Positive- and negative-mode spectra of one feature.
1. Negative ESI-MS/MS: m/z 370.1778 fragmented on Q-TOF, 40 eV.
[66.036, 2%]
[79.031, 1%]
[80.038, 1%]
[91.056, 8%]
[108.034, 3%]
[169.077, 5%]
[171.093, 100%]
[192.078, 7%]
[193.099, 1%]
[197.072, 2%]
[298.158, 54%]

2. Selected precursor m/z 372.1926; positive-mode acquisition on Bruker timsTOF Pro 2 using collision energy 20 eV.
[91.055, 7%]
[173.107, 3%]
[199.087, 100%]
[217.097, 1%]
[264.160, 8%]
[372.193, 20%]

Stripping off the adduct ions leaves 371.1851 from 370.1778 as [M-H]-; 371.1853 from 372.1926 as [M+H]+.
Give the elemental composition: C20H25N3O4. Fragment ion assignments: from the [M+H]+ precursor, 199.087 C12H11N2O+; 173.107 C11H13N2+; 91.055 C7H7+. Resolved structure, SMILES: Cc1c(C(=O)N(CCC(=O)O)C2CCOCC2)cnn1Cc1ccccc1.
